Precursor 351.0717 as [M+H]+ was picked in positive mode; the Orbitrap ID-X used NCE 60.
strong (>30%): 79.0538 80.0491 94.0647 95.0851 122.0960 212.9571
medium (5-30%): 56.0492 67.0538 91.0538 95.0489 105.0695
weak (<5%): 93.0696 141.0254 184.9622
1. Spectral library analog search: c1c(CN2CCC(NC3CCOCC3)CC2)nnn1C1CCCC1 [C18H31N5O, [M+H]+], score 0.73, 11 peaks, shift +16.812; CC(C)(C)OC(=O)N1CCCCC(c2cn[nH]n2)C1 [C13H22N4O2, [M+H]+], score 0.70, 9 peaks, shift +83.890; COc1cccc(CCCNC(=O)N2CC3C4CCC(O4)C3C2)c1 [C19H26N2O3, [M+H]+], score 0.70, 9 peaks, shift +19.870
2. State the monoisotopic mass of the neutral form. 350.0656
3. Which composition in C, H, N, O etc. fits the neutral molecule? C17H16ClFN2OS
4. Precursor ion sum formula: C17H17ClFN2OS+
5. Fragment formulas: 212.9571 C9H3ClFOS+; 122.0960 C8H12N+; 95.0851 C7H11+; 94.0647 C6H8N+; 79.0538 C6H7+
6. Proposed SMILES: C12CCC(C1)C(C=NNC(=O)c1sc3cc(F)ccc3c1Cl)C2
